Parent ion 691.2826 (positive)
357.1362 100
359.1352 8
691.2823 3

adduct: [2M+Na]+
formula: C16H22N4O2S
instrument: Bruker timsTOF Pro 2
collision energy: 20 eV
ccs: 260.1
